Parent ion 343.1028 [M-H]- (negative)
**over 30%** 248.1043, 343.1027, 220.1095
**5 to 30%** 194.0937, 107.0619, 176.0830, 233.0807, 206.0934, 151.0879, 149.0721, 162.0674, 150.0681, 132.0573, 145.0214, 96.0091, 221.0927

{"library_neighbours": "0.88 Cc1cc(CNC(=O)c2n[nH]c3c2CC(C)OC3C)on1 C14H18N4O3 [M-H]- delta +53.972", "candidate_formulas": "C14H15F3N4O3 (+1.3 ppm), C11H16F4N4O4 (-2.0 ppm), C10H20N2O11 (+9.8 ppm); 83 CHNOPSFCl formulas within 10 ppm", "formula": "C14H15F3N4O3", "smiles": "[nH]1nc(C(=O)NCc2cc(C(F)(F)F)no2)c2c1C(C)OC(C)C2", "instrument": "Bruker timsTOF Pro 2", "collision_energy": "stepped 20/40/60 eV", "ccs": "179.0"}
